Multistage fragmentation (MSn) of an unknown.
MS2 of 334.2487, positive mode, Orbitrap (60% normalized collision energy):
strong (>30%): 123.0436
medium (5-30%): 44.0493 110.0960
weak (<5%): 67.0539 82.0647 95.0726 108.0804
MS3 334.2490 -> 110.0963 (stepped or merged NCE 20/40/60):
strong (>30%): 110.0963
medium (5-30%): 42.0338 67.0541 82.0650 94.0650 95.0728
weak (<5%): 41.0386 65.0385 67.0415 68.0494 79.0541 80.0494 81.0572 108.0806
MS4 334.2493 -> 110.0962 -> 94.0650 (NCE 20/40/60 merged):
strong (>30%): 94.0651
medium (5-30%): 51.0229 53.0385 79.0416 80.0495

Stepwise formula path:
C19H32N3O2+ -(C12H20N2O2)-> C7H12N+ -(CH4)-> C6H8N+
Question: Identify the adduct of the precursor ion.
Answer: [M+H]+
Question: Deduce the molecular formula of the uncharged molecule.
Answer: C19H31N3O2
Question: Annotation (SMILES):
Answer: Cc1cc(C)c(C(=O)NCC2(N3CCCCC3)CCN(C)CC2)o1
